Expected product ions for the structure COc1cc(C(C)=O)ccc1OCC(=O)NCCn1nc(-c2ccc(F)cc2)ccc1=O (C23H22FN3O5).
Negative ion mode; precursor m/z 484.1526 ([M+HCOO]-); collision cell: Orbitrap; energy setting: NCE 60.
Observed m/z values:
[44.9980,100] / [149.0484,10] C8H7NO2- / [150.0324,37] / [162.0563,3] C9H8NO2- / [164.0719,9] C9H10NO2- / [165.0559,26] C9H9O3- / [175.0441,20] / [176.0520,2] / [189.0472,45] C10H6FN2O- / [190.0514,3] C10H8NO3-
